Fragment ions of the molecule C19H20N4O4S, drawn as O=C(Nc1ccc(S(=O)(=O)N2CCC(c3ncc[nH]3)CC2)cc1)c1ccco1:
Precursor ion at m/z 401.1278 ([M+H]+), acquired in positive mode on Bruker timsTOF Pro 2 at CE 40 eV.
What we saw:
82.0652, 29 [C5H8N+]
95.0129, 35 [C5H3O2+]
95.0606, 41 [C5H7N2+]
150.1033, 32 [C8H12N3+]
152.1190, 46 [C8H14N3+]
186.0558, 100 [C11H8NO2+]
214.0653, 46
401.1284, 69 [C19H21N4O4S+]
Collision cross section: 189.4
